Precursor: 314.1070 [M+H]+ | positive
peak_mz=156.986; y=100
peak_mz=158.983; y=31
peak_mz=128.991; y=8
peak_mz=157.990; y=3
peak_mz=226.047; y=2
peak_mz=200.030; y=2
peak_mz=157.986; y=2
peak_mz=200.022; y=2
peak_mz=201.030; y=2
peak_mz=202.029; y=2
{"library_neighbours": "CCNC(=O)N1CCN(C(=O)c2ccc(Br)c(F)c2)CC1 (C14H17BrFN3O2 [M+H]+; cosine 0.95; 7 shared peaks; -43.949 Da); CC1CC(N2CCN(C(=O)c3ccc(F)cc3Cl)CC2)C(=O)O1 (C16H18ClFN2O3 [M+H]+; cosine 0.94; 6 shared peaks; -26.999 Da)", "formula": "C14H17ClFN3O2", "precursor_ion": "C14H18ClFN3O2+", "fragments": "156.986 C7H3ClFO+, 128.991 C6H3ClF+", "smiles": "CCNC(=O)N1CCN(C(=O)c2cc(Cl)ccc2F)CC1", "instrument": "Bruker timsTOF Pro 2", "collision_energy": "40 eV", "ccs": "168.5"}
